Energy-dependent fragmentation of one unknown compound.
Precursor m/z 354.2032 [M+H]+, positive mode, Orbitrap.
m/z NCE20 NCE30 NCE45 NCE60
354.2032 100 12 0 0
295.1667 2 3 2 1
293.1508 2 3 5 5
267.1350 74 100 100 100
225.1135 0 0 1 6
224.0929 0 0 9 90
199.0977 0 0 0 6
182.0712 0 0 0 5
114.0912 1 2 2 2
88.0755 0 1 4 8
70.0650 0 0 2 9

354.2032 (C18H24N7O+) rules the low-energy spectrum, and 267.1350 (C14H15N6+) rules the high-energy one.
What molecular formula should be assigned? C18H23N7O
SMILES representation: Cn1ncc2c(Nc3ccccc3)nc(N3CCN(CCO)CC3)nc21
